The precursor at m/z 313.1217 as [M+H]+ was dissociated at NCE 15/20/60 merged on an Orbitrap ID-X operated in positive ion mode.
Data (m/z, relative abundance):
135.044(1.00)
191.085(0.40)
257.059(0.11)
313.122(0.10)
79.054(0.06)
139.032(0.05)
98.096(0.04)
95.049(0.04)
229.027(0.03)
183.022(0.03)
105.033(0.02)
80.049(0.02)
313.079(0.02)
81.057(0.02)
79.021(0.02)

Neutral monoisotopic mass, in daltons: 312.1144
State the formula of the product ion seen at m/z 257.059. C10H13N2O4S+
Anything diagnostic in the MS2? 135.044 = methylenedioxybenzyl or methoxybenzoyl
Write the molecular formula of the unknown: C14H20N2O4S
Annotated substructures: sulfonamide; benzene ring
Proposed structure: O=S(=O)(NCc1ccc2c(c1)OCO2)N1CCCCCC1
